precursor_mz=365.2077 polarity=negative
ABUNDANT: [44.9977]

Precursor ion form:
[M+HCOO]-
Monoisotopic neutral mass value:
320.2100
Formula:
C18H28N2O3
SMILES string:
C1CC(NC(=O)NC2CC(C)(C)Cc3oc(C)cc32)CCC1O
Instrument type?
Orbitrap ID-X
Energy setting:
NCE 60
